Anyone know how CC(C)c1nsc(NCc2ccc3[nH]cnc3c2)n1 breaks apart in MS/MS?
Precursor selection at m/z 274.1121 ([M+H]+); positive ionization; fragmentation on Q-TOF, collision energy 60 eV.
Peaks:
77.0391  22 C6H5+
78.0365  5
104.0499  32
105.0481  5
131.0607  100 C8H7N2+
